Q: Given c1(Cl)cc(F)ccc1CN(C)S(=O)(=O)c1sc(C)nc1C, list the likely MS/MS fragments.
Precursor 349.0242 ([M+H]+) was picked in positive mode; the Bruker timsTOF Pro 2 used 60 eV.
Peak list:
70.9960 12
72.0037 21
107.0295 16 C7H4F+
108.0373 8 C7H5F+
113.0300 84
127.0329 7
141.0484 20
143.0062 100 C7H5ClF+
